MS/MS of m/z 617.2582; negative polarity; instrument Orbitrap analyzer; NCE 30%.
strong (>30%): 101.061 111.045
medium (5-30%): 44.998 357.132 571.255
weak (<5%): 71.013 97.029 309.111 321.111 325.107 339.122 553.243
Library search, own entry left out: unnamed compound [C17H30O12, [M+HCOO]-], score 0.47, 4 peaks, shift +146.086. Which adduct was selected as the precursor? [M+HCOO]-. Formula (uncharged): C31H40O10. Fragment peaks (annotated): 111.045 C6H7O2-; 101.061 C5H9O2-; 44.998 CHO2-. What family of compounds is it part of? Lipids and lipid-like molecules > Prenol lipids > Triterpenoids. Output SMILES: CCC(C)C(=O)OC1CC(O)C23C4OCC5(C(O)CC2C1(C)C(O)O4)C3C(=O)CC1(C)C(c2ccoc2)CC2OC215.
